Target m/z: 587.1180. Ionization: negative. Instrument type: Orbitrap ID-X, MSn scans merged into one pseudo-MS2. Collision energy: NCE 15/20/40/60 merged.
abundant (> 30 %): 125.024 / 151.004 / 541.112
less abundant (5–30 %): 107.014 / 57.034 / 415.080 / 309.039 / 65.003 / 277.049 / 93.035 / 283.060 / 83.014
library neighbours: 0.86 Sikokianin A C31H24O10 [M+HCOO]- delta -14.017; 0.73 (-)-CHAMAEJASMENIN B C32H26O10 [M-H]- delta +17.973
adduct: [M+HCOO]-
candidate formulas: C17H27ClN6O10S (0.0 ppm), C26H23F5O5S (+2.1 ppm), C30H22O10 (-2.8 ppm); 358 CHNOPSFCl formulas within 5 ppm
formula: C30H22O10
fragments: 541.112 C30H21O10-; 151.004 C7H3O4-; 125.024 C6H5O3-
neutral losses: CH2O2 (formic acid from the adduct) to 541.112
class: Phenylpropanoids and polyketides > Flavonoids > Biflavonoids and polyflavonoids
smiles: O=C1c2c(O)cc(O)cc2OC(c2ccc(O)cc2)C1C1C(=O)c2c(O)cc(O)cc2OC1c1ccc(O)cc1
name: Chamaejasmine
reported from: Stellera chamaejasme, Wikstroemia sikokiana and others
